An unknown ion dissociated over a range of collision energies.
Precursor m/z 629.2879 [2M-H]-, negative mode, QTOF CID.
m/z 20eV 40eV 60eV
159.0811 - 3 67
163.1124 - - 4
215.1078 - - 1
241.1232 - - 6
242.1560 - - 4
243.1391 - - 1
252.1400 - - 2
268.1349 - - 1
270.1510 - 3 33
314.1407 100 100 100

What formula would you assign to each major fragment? 314.1407 C18H20NO4-; 270.1510 C17H20NO2-; 159.0811 C11H11O-
Empirical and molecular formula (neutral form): C18H21NO4
Structure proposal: CC(C)c1ccc2occ(C(=O)N3CCC(C(=O)O)CC3)c2c1
